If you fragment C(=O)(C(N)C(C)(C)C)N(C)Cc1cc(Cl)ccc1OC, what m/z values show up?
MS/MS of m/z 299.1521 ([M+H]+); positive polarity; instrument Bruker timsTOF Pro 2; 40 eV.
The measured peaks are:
- 30-100%: 155.0265, 125.0159
- 5-30%: 86.0970, 127.0316
- 0-5%: 91.0548, 89.0390
Ion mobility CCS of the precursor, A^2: 170.6
